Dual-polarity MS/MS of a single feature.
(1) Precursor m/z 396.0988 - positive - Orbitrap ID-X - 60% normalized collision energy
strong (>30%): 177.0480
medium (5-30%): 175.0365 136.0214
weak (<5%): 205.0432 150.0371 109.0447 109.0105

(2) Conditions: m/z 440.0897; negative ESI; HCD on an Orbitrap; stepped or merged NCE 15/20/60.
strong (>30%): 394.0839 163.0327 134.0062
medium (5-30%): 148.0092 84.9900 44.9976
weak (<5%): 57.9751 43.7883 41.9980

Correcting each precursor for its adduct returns 395.0915 from 396.0988 as [M+H]+, 395.0915 from 440.0897 as [M+HCOO]-.
- Elemental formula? C18H16F3N3O2S
- Major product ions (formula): from the [M+H]+ precursor, 177.0480 C9H9N2S+, 175.0365 C8H6F3O+, 136.0214 C7H6NS+
- SMILES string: c1ccc2sc(N(C)CC(=O)NCc3ccc(OC(F)(F)F)cc3)nc2c1
